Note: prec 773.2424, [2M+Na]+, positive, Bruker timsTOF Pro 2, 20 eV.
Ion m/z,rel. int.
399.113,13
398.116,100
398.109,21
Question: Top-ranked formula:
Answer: C18H21N3O4S
